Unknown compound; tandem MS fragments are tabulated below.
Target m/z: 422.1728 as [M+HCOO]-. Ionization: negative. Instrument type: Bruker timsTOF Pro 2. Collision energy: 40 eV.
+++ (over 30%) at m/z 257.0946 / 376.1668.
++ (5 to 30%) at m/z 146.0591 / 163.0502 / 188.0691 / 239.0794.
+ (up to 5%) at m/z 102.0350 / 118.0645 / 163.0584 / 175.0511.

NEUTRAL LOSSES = CH2O2 (formic acid from the adduct) to 376.1668
FORMULA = C22H23N3O3
SMILES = NC(=O)c1cccc(C(=O)N2CCC(C(=O)N3CCc4ccccc43)CC2)c1
NAME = 3-[4-(2,3-dihydro-1H-indole-1-carbonyl)piperidine-1-carbonyl]benzamide
